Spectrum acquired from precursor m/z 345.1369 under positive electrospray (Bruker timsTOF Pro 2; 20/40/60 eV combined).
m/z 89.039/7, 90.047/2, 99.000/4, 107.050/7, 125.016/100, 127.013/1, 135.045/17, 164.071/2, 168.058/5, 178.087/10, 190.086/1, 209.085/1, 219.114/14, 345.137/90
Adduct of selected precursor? [M+H]+. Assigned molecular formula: C19H21ClN2O2. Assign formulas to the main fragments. 178.087 C10H12NO2+; 135.045 C8H7O2+; 125.016 C7H6Cl+; 107.050 C7H7O+; 89.039 C7H5+. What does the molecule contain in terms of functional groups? carboxylic acid; tertiary amine; benzene ring; piperazine; aryl chloride. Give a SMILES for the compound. O=C(O)c1ccc(CN2CCN(Cc3ccc(Cl)cc3)CC2)cc1.
